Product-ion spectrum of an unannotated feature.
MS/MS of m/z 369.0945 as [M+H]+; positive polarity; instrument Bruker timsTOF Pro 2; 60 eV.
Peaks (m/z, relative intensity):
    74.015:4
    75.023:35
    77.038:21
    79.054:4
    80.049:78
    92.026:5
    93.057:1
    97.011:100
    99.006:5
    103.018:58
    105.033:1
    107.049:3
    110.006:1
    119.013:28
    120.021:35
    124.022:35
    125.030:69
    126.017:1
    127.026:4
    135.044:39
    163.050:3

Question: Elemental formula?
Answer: C16H20N2O4S2
Question: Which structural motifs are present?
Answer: ester; methoxy; tertiary amine; sulfonamide; benzene ring; thiophene
Question: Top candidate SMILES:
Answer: O(C)C(=O)c1ccc(S(=O)(=O)NCC(c2cccs2)N(C)C)cc1
